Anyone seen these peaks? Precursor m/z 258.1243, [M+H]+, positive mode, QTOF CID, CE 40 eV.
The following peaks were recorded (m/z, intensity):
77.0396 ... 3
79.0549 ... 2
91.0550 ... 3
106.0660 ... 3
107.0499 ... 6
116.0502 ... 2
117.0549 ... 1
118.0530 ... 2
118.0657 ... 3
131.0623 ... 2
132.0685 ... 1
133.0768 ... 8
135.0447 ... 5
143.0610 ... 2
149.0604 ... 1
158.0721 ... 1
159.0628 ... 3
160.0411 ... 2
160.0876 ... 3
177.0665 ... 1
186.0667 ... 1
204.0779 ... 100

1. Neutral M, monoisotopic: 257.1164
2. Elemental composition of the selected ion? C14H16N3O2+
3. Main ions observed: 204.0779 C10H10N3O2+; 135.0447 C8H7O2+; 107.0499 C7H7O+
4. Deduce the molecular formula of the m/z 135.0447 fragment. C8H7O2+
5. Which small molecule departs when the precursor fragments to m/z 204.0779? C4H6
6. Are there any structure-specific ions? 77.0396 = phenyl
7. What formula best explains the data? C14H15N3O2
8. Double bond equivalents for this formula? 9
9. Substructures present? ester, benzene ring
10. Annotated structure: Cc1cc(C(=O)OC2CCC2)ccc1-n1cncn1
